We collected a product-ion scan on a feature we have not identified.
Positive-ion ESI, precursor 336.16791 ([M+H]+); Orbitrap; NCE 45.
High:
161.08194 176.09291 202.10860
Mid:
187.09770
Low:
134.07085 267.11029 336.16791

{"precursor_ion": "C16H18N9+", "fragments": "202.10860 C10H12N5+, 187.09770 C10H11N4+, 176.09291 C8H10N5+, 161.08194 C8H9N4+", "formula": "C16H17N9", "smiles": "Cn1cnc2c(N3CCN(c4ncnc5cc[nH]c45)CC3)ncnc21"}
